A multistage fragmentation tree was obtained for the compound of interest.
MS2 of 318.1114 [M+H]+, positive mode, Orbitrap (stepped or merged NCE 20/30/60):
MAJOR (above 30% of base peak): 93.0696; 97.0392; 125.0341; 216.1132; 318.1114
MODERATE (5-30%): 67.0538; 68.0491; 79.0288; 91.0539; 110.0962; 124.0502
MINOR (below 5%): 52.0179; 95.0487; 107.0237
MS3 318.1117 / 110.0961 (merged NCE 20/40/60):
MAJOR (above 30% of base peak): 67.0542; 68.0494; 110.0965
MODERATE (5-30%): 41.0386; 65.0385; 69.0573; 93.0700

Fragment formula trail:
C15H17ClN5O+, minus C8H5ClN4O gives C7H12N+
Question: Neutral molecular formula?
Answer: C15H16ClN5O
Question: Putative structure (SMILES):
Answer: O=C(c1cnccn1)N1C2CCC1CC(n1cc(Cl)cn1)C2
